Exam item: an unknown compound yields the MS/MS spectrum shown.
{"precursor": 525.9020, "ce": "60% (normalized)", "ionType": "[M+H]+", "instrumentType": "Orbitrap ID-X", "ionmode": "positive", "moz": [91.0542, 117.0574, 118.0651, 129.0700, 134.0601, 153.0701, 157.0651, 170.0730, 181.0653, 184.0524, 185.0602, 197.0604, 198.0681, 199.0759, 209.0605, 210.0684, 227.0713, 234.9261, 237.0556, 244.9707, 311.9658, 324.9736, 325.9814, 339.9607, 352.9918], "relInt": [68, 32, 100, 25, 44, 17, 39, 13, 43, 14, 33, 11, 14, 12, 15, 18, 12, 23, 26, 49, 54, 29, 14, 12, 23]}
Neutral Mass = 524.8934
Precursor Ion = C15H14I2NO4+
Fragments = 311.9658 C12H9IO2+; 244.9707 C8H8IN+; 134.0601 C8H8NO+; 118.0651 C8H8N+; 91.0542 C7H7+
Diagnostic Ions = 91.0542 = benzyl/tropylium
Formula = C15H13I2NO4
Rdbe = 9
Class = Carboxylic acids and derivatives / Amino acids, peptides, and analogues
Np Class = Amino acids and Peptides / Small peptides
Groups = carboxylic acid; phenol; primary amine; benzene ring
Smiles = NC(Cc1ccc(Oc2ccc(O)c(I)c2)c(I)c1)C(=O)O
Name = 3,3'-Diiodo-L-thyronine
